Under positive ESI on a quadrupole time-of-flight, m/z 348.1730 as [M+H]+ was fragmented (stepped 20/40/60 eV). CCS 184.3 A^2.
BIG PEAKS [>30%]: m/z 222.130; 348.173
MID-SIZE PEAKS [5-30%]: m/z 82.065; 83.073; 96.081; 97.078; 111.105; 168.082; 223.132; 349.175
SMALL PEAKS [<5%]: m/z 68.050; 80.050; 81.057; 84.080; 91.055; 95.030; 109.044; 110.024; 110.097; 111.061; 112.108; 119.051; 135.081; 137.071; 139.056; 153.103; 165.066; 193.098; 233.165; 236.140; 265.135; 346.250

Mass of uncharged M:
347.1645
Which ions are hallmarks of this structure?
109.044 = fluorobenzyl
Identify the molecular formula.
C18H22FN3O3
RDBE:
9
Connectivity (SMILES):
c1cc(F)ccc1OCCN1CCC(NC(=O)c2cc(C)on2)CC1
